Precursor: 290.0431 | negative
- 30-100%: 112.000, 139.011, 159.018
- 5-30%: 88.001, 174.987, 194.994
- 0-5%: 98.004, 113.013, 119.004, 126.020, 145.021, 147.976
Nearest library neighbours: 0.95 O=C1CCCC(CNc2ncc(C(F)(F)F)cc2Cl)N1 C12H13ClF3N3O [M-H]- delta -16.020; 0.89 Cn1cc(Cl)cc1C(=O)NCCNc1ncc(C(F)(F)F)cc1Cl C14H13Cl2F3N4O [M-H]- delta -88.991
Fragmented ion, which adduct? [M-H]-
Provide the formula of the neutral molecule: C10H9ClF3N5
Library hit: 3-chloro-N-[2-(1H-1,2,3-triazol-4-yl)ethyl]-5-(trifluoromethyl)pyridin-2-amine
Elucidated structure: FC(F)(F)c1cnc(NCCc2c[nH]nn2)c(Cl)c1
MS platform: Bruker timsTOF Pro 2
Energy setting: 60 eV
CCS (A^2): 159.2
